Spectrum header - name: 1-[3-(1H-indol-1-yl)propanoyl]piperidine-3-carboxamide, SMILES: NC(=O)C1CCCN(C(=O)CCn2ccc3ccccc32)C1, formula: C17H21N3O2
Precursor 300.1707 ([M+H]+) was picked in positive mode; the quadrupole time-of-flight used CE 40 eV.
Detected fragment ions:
TALL, > 30 %: 130.0661 [C9H8N+]. MEDIUM, 5–30 %: 84.0819 [C5H10N+] 112.0765 [C6H10NO+] 127.0876 [C6H11N2O+] 129.1031 [C6H13N2O+] 183.1134 [C9H15N2O2+]. SHORT, ≤ 5 %: 118.0660 [C8H8N+] 132.0819 [C9H10N+].
Ion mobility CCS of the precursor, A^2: 164.7
